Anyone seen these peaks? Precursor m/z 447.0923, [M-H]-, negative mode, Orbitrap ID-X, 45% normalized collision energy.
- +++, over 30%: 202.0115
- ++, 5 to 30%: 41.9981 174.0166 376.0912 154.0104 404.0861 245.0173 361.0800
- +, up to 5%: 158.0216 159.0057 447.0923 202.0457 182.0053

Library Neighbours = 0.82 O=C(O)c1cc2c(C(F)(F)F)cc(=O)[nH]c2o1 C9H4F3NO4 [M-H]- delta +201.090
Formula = C20H15F3N4O5
Smiles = CC1(c2ccc(CNC(=O)c3cc4c(C(F)(F)F)cc(=O)[nH]c4o3)cc2)NC(=O)NC1=O
